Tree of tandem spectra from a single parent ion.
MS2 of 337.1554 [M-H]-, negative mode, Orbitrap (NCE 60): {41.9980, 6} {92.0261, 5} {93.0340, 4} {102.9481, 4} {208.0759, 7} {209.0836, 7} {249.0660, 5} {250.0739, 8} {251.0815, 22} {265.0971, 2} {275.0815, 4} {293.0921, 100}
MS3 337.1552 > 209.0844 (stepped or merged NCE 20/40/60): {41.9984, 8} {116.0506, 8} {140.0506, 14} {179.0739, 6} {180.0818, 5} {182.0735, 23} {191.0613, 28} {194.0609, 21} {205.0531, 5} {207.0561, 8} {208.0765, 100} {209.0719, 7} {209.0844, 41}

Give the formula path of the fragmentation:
C20H21N2O3- -(C6H10NO2)-> C14H11NO-
Formula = C20H22N2O3
Smiles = CC(=O)N1CCc2ccc(NC(=O)c3ccc(OC(C)C)cc3)cc21
